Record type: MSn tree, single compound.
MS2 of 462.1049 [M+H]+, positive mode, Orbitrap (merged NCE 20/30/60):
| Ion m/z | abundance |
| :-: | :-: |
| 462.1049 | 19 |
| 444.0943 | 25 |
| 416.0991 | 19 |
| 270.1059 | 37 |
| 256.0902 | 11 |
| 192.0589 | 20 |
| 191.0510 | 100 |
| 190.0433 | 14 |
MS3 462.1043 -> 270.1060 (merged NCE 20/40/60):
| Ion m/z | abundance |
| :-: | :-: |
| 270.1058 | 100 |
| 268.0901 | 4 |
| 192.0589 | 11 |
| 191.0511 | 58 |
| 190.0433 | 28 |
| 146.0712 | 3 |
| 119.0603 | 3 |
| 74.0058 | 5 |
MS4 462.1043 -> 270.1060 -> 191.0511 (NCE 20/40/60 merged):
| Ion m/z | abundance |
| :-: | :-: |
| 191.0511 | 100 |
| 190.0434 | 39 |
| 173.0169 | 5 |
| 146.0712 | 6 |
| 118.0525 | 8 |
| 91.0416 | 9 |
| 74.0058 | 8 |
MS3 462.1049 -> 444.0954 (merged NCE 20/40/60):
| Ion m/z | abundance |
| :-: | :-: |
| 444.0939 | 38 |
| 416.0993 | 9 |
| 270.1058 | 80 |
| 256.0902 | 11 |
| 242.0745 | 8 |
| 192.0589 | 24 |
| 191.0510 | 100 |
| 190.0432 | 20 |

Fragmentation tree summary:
C22H22ClFN3O3S+ -(C7H6ClFO3)-> C15H16N3S+ -(C6H7)-> C9H9N3S+
C22H22ClFN3O3S+ -(H2O)-> C22H20ClFN3O2S+
{"formula": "C22H21ClFN3O3S", "smiles": "O=C(O)C1(Cc2cccc(Nc3nccs3)n2)CCC(Oc2cccc(Cl)c2F)CC1"}
